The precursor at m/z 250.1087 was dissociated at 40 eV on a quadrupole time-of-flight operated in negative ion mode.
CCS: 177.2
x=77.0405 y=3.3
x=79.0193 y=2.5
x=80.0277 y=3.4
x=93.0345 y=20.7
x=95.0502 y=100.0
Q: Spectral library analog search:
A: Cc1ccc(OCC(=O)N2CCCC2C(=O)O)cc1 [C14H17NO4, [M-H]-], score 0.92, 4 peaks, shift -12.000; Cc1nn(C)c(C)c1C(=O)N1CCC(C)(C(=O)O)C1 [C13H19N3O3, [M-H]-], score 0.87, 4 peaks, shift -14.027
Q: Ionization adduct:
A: [M-H]-
Q: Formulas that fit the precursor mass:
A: C13H17NO4 (+0.9 ppm), C11H19F2NOS (+1.7 ppm), C7H18N5O3P (+5.0 ppm); 9 CHNOPSFCl formulas within 10 ppm
Q: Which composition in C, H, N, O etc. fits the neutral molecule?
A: C13H17NO4
Q: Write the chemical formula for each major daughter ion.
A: 95.0502 C6H7O-; 93.0345 C6H5O-; 80.0277 C5H4O-
Q: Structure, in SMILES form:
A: C1(C)(C(=O)O)CCN(C(=O)c2oc(C)cc2C)C1
Q: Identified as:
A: 1-(3,5-dimethylfuran-2-carbonyl)-3-methylpyrrolidine-3-carboxylic acid
